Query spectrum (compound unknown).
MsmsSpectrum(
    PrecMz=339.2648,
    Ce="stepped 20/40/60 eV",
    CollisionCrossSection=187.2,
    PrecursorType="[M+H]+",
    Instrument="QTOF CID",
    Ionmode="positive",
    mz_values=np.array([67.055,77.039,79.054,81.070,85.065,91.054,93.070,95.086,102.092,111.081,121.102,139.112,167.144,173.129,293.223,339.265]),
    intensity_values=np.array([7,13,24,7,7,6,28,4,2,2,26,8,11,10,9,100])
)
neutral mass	338.2569
precursor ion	C19H35N2O3+
formula	C19H34N2O3
rdbe	4
smiles	CCOC1CC(N(C)CC(=O)NCC2CCOC2)C12CCCCC2
name	2-({3-ethoxyspiro[3.5]nonan-1-yl}(methyl)amino)-N-[(oxolan-3-yl)methyl]acetamide
